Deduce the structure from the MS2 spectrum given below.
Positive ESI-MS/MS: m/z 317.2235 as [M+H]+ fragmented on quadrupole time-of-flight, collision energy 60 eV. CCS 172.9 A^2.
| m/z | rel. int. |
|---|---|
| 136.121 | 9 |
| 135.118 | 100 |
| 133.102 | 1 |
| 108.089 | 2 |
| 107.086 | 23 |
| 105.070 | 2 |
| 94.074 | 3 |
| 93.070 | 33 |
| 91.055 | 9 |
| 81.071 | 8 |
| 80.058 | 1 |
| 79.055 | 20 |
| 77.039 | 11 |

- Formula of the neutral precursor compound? C19H28N2O2
- Elucidated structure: N#CCCN(C(=O)C1CCCOC1)C12CC3CC(CC(C3)C1)C2
- Known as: N-(adamantan-1-yl)-N-(2-cyanoethyl)oxane-3-carboxamide
